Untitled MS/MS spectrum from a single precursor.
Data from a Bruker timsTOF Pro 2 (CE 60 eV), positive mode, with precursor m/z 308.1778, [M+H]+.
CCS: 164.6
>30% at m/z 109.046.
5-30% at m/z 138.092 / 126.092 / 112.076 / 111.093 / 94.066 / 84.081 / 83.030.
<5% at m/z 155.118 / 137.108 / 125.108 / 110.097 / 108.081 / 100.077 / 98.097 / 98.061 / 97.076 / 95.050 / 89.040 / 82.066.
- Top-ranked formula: C16H22FN3O2
- Compound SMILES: NCCNC(=O)C1CCCN(C(=O)Cc2cccc(F)c2)C1
